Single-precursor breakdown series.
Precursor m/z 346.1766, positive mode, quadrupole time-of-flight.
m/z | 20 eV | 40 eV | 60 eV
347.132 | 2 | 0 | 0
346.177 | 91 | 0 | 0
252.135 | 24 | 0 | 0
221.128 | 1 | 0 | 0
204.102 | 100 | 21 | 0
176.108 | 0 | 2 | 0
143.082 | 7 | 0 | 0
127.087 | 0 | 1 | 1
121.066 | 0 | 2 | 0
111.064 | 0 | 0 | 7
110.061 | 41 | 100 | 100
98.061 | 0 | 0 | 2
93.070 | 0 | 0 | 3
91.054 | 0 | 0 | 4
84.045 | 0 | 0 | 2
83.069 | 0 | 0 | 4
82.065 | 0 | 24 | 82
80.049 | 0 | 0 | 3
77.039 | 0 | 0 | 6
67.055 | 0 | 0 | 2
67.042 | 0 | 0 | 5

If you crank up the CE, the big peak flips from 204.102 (C12H14NO2+) to 110.061 (C6H8NO+).
Q: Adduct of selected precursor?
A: [M+H]+
Q: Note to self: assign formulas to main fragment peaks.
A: 252.135 C12H18N3O3+, 204.102 C12H14NO2+, 110.061 C6H8NO+, 82.065 C5H8N+
Q: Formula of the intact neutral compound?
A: C18H23N3O4
Q: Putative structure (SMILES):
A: CC1(C(=O)NC2CC(=O)N(CCOc3ccccc3)C2)CCNC1=O
